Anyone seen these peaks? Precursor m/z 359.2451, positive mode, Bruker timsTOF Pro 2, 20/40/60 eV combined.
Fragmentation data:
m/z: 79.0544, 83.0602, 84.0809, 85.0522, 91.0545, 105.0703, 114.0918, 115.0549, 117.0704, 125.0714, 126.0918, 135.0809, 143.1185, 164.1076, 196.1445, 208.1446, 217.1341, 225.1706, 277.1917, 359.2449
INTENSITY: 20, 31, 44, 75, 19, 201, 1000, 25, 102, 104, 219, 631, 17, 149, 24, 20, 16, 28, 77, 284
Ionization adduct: [M+H]+. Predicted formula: C20H30N4O2. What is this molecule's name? {3-[1-({[(2S,3S)-4-ethyl-3-(1-methyl-1H-imidazol-2-yl)morpholin-2-yl]methyl}amino)ethyl]phenyl}methanol. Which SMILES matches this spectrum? CCN1CCOC(CNC(C)c2cccc(CO)c2)C1c1nccn1C.
